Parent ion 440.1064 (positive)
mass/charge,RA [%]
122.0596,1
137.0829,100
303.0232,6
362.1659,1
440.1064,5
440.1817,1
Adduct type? [M+H]+. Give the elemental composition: C22H18FN3O4S. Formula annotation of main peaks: 303.0232 C14H8FN2O3S+, 137.0829 C8H11NO+. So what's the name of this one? 2-[3-(4-FLUOROPHENYL)-1,2,4-OXADIAZOL-5-YL]-N-(2-METHOXY-5-METHYLPHENYL)BENZENE-1-SULFONAMIDE. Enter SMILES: COc1ccc(C)cc1NS(=O)(=O)c1ccccc1-c1nc(-c2ccc(F)cc2)no1. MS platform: Orbitrap ID-X. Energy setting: NCE 15%.
